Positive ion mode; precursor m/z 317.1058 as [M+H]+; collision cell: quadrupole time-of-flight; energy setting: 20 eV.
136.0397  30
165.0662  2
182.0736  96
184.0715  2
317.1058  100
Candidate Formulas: C14H20O6S (+1.5 ppm), C17H17ClN2O2 (+2.1 ppm), C15H13F5N2 (-4.3 ppm), C20H13FN2O (-8.4 ppm), C11H22Cl2N2O4 (+9.1 ppm); 61 CHNOPSFCl formulas within 10 ppm
Formula: C17H17ClN2O2
Name: 3-[3-(3-chlorophenyl)pyrrolidine-1-carbonyl]-5-methylpyridin-4-ol
Smiles: Cc1cncc(C(=O)N2CCC(c3cccc(Cl)c3)C2)c1O
